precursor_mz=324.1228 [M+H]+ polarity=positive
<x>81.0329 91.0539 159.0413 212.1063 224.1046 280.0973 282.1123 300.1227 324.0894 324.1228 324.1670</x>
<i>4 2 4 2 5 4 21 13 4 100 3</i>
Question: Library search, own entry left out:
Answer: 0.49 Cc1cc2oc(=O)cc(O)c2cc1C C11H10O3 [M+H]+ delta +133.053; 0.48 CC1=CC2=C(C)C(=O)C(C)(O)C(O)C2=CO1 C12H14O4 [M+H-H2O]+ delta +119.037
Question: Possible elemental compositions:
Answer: C17H19F2NOS (-0.1 ppm), C9H15F2N7O4 (+0.5 ppm), C19H17NO4 (-0.7 ppm), C12H14FN7O3 (+4.0 ppm); 28 CHNOPSFCl formulas within 5 ppm
Question: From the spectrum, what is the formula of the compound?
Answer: C19H17NO4
Question: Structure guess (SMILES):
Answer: O=c1cc(O)c2c(=O)n(-c3ccccc3)c3c(c2o1)CCCCC3
Question: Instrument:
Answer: Orbitrap ID-X
Question: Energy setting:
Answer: stepped or merged NCE 20/30/60
